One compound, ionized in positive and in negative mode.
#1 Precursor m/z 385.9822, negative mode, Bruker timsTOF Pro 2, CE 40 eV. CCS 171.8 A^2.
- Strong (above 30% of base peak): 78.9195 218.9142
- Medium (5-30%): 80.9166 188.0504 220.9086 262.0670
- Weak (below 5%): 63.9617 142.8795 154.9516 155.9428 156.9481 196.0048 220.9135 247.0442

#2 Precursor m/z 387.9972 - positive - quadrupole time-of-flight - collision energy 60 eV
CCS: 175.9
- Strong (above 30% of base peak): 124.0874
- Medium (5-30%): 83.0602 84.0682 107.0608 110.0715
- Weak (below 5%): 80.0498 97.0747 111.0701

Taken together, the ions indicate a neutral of 386.9895 from 385.9822 as [M-H]-; 386.9899 from 387.9972 as [M+H]+.
formula	C13H14BrN3O4S
fragments	from the [M-H]- precursor, 262.0670 C12H12N3O2S-; 218.9142 C6H4BrO2S-; 188.0504 C6H10N3O2S-; 78.9195 Br-; 63.9617 O2S-
smiles	Cc1nn(C)c(C)c1NS(=O)(=O)c1cc(C(=O)O)ccc1Br
